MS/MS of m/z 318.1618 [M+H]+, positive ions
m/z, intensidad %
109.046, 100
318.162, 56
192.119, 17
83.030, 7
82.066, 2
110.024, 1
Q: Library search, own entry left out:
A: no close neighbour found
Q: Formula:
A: C17H20FN3O2
Q: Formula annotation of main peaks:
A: 192.119 C12H15FN+, 109.046 C7H6F+
Q: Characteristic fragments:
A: 109.046 = fluorobenzyl
Q: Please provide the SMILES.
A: Cc1ocnc1C(=O)NC1CCN(Cc2ccc(F)cc2)CC1
Q: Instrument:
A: Bruker timsTOF Pro 2
Q: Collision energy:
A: 20/40/60 eV combined
Q: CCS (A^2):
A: 172.1
